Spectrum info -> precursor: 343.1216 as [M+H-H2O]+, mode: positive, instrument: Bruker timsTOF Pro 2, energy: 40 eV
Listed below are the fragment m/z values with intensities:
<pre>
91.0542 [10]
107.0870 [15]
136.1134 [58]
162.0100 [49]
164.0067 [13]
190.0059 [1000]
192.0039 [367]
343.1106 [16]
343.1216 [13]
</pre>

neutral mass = 360.1241
formula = C19H21ClN2O3
groups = amide; alcohol; benzene ring; pyridine; pyrrolidine; aryl chloride
smiles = C(=O)(c1ccc(Cl)c2cccnc12)N1CCCC1C1COCCC1O
